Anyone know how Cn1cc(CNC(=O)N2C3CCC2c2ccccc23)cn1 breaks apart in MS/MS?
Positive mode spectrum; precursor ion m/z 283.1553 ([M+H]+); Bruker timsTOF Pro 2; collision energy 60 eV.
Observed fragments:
```text
68.0495 ... 3
83.0601 ... 12
91.0539 ... 3
95.0604 ... 100
117.0570 ... 5
118.0656 ... 12
127.0544 ... 17
128.0623 ... 42
129.0698 ... 28
138.0667 ... 25
```
Ion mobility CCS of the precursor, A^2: 168.5
